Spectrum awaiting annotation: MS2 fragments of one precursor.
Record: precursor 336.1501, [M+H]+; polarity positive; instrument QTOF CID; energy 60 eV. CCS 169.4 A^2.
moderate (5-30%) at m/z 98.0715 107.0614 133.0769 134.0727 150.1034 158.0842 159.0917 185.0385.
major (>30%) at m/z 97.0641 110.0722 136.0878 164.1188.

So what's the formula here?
C15H21N5O2S
Give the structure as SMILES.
Cn1cnnc1CC1CCN(c2ccc(S(C)(=O)=O)cn2)CC1
